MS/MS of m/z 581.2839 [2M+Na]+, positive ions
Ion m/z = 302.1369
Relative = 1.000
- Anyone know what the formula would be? C15H21NO4
- Which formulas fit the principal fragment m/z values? 302.1369 C15H21NNaO4+
- Instrument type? Bruker timsTOF Pro 2
- Energy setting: 20 eV
- Collision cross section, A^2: 250.1
